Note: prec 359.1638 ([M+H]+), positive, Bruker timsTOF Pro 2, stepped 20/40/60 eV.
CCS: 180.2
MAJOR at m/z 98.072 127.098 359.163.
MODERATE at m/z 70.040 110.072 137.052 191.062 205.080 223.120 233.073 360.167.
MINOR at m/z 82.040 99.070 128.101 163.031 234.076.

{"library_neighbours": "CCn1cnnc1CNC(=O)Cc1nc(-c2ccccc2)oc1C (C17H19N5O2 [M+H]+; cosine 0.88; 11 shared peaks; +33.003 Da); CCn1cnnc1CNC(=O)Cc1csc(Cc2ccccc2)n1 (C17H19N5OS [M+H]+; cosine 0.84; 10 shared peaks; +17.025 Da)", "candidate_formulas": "C16H32ClFOS2 (-0.5 ppm), C19H22F4O2 (+2.6 ppm), C17H19FN6O2 (+3.3 ppm); 74 CHNOPSFCl formulas within 10 ppm", "formula": "C17H19FN6O2", "precursor_ion": "C17H20FN6O2+", "groups": "amide; benzene ring; aryl fluoride", "smiles": "CCn1cnnc1CNC(=O)CCCc1nc(-c2ccc(F)cc2)no1", "name": "N-[(4-ethyl-4H-1,2,4-triazol-3-yl)methyl]-4-[3-(4-fluorophenyl)-1,2,4-oxadiazol-5-yl]butanamide"}
